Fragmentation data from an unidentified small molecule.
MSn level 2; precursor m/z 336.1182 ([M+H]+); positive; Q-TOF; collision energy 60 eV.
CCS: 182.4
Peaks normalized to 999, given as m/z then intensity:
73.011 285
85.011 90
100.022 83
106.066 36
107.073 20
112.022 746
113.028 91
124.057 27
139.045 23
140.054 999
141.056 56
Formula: C16H18FN3O2S
Smiles: CCC(NC(=O)C(=O)Nc1ccc(C)cc1F)c1ncc(C)s1
